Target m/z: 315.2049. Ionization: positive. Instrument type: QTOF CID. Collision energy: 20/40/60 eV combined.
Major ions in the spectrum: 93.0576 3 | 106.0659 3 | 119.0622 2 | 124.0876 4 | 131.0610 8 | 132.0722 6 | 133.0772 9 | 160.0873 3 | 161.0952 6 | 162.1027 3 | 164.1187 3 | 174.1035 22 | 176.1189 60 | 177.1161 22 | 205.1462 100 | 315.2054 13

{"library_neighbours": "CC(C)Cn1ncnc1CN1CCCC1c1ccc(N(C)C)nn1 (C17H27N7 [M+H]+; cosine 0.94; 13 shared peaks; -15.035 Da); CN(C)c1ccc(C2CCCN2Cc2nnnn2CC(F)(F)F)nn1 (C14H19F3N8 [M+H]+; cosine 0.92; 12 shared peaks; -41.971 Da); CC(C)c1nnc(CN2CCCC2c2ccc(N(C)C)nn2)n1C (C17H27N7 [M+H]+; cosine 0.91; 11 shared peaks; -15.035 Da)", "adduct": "[M+H]+", "candidate_formulas": "C15H22N8 (+2.8 ppm), C11H27FN4O5 (+3.4 ppm), C9H24F2N8O2 (-4.5 ppm); 17 CHNOPSFCl formulas within 10 ppm", "formula": "C15H22N8", "fragments": "205.1462 C11H17N4+; 177.1161 C9H13N4+; 176.1189 C10H14N3+; 174.1035 C10H12N3+; 161.0952 C9H11N3+; 133.0772 C8H9N2+; 131.0610 C8H7N2+; 124.0876 C6H10N3+", "groups": "tertiary amine, pyrrolidine", "smiles": "CN(C)c1ccc(C2CCCN2Cc2nnnn2C2CC2)nn1"}
